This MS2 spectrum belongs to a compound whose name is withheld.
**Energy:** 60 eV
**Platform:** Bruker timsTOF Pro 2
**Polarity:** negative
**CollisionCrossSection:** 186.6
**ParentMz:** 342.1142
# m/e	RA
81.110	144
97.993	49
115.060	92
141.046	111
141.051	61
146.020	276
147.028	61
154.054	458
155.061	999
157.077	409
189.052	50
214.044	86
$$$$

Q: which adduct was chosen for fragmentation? [M-H]-
Mass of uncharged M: 343.1215
Formula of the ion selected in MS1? C15H16N7OS-
Key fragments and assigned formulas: 214.044 C11H8N3S-, 97.993 C3H2N2S-
Fragment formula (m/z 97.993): C3H2N2S-
How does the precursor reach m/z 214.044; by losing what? C4H8N4O
Provide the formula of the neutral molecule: C15H17N7OS
Hydrogen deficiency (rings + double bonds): 11
Key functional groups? urea; benzene ring; thiazole
Identify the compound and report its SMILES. O=C(Nc1ncc(-c2ccccc2C)s1)NC(C)c1nnnn1C
Which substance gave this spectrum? 1-[1-(1-methyl-1H-1,2,3,4-tetrazol-5-yl)ethyl]-3-[5-(2-methylphenyl)-1,3-thiazol-2-yl]urea
